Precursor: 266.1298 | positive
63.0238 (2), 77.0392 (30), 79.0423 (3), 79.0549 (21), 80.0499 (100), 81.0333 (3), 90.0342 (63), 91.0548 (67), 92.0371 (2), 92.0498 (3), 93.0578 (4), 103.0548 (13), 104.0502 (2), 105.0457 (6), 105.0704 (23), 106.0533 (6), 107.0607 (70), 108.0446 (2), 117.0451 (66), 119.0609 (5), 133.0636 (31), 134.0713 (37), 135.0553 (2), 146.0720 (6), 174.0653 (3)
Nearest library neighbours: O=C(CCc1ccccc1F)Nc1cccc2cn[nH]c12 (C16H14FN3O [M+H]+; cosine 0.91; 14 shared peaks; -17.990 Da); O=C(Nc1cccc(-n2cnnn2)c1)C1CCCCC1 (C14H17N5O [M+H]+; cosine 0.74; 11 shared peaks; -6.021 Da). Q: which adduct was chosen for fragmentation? [M+H]+. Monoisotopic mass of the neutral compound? 265.1215. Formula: C16H15N3O. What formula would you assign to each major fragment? 134.0713 C7H8N3+, 117.0451 C7H5N2+, 91.0548 C7H7+. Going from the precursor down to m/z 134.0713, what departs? C9H8O. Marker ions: 91.0548 = benzyl/tropylium, 77.0392 = phenyl. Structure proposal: O=C(CCc1ccccc1)Nc1cccc2cn[nH]c12. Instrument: Bruker timsTOF Pro 2. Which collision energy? 60 eV. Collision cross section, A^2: 168.8.
